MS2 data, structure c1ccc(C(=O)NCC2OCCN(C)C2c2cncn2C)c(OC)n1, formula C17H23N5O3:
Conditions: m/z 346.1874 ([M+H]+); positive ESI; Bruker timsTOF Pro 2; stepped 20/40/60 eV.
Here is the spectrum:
w <5%: m/z 78.034 [C5H4N+] / 80.050 [C5H6N+] / 82.066 [C5H8N+] / 95.061 [C5H7N2+] / 97.076 [C5H9N2+] / 264.135 [C13H18N3O3+] / 271.119 [C14H15N4O2+] / 315.146 [C16H19N4O3+]
m 5-30%: m/z 83.061 [C4H7N2+] / 96.069 [C5H8N2+] / 109.077 [C6H9N2+] / 137.072 [C7H9N2O+] / 194.130 [C10H16N3O+] / 250.119 [C12H16N3O3+]
s >30%: m/z 112.076 [C6H10NO+] / 125.072 [C6H9N2O+] / 136.040 [C7H6NO2+] / 182.130 [C9H16N3O+] / 289.131 [C14H17N4O3+] / 346.188 [C17H24N5O3+]
